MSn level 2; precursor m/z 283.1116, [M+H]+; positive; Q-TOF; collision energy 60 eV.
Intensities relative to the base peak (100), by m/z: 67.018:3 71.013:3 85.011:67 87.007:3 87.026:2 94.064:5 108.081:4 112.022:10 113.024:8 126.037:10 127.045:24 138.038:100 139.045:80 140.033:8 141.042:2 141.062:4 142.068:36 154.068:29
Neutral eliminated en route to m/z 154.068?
C5H7NO3
Which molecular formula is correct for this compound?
C13H18N2O3S
RDBE:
6
Compound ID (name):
2-({2-[2-(propan-2-yl)-1,3-thiazol-4-yl]ethyl}carbamoyl)cyclopropane-1-carboxylic acid
Translate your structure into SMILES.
CC(C)c1nc(CCNC(=O)C2CC2C(=O)O)cs1
